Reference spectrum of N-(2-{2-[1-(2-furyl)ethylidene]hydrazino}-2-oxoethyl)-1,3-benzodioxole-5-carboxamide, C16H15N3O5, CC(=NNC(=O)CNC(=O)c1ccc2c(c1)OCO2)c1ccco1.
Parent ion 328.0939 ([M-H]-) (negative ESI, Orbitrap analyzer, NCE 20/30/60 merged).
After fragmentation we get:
Tall [> 30 %]: m/z 95.0608	123.0559	204.0296	328.0936
Medium [5–30 %]: m/z 41.9980	164.0347	175.0267	176.0347	220.0483
Short [≤ 5 %]: m/z 108.0210	120.0210	121.0288	132.0447	148.0394	160.0396
